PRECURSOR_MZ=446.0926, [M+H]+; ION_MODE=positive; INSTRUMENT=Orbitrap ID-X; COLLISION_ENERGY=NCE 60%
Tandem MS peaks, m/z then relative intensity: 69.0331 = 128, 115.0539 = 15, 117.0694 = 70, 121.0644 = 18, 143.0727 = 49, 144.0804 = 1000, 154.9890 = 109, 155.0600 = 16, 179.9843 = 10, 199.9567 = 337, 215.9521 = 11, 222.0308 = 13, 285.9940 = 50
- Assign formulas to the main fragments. 285.9940 C11H9ClNO4S+, 199.9567 C7H3ClNO2S+, 144.0804 C10H10N+, 143.0727 C10H9N+, 69.0331 C4H5O+
- Fragment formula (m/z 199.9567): C7H3ClNO2S+
- what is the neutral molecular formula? C21H20ClN3O4S
- Anyone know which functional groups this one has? amide, lactam, sulfonamide, benzene ring, indole, aryl chloride
- Which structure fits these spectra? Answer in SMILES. CC1CS(=O)(=O)N(c2ccc(C(=O)NCCc3c[nH]c4ccccc34)c(Cl)c2)C1=O
